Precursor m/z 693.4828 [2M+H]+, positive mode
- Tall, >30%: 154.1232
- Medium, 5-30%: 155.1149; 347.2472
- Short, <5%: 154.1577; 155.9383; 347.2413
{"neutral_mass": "346.2369", "formula": "C19H30N4O2", "name": "4-cyclopentyl-3-{4-[(1H-pyrazol-1-yl)methyl]piperidine-1-carbonyl}morpholine", "smiles": "O=C(C1COCCN1C1CCCC1)N1CCC(Cn2cccn2)CC1", "instrument": "Bruker timsTOF Pro 2", "collision_energy": "60 eV", "ccs": "259.9"}
